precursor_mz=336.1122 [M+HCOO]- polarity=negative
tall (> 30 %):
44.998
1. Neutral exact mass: 291.1138
2. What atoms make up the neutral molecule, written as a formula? C15H18ClN3O
3. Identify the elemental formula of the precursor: C16H19ClN3O3-
4. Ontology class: Phenylpropanoids and polyketides > Cinnamyl alcohols
5. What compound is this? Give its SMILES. CC(C)(C)C(O)C(=Cc1ccc(Cl)cc1)n1cncn1
6. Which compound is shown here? Uniconazole
7. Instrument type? Orbitrap ID-X
8. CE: NCE 15
